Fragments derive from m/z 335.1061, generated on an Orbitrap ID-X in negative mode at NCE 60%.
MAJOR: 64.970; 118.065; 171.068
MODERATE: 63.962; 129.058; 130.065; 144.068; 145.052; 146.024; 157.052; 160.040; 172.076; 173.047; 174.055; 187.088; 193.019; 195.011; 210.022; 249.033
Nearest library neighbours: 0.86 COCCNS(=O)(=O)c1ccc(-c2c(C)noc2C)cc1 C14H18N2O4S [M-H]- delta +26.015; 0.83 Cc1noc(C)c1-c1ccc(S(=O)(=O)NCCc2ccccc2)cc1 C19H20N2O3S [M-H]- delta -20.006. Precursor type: [M-H]-. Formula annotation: C16H20N2O4S. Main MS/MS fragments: 249.033 C11H9N2O3S-; 210.022 C9H8NO3S-; 195.011 C9H7O3S-; 172.076 C11H10NO-; 157.052 C10H7NO-; 130.065 C9H8N-; 64.970 HO2S-; 63.962 O2S-. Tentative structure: O=S(=O)(NCC1CCCO1)c1ccc(-c2c(C)noc2C)cc1. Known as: 4-(3,5-DIMETHYL-1,2-OXAZOL-4-YL)-N-[(OXOLAN-2-YL)METHYL]BENZENE-1-SULFONAMIDE.
